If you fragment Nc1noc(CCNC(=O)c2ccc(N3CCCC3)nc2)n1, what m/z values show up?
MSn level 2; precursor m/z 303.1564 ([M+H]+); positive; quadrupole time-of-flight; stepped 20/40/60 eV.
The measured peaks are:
120.0790/5
147.0926/4 C9H11N2+
148.1003/6 C9H12N2+
162.1162/6
175.0885/100 C10H11N2O+
204.1142/4 C11H14N3O+
303.1575/7 C14H19N6O2+
Collision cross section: 178.1
